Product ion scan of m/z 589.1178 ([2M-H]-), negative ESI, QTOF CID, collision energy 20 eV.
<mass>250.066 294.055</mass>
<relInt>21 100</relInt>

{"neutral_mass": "295.0627", "formula": "C12H13N3O4S", "fragments": "294.055 C12H12N3O4S-; 250.066 C11H12N3O2S-", "smiles": "CCc1noc(C)c1C(=O)NCc1nc(C(=O)O)cs1"}
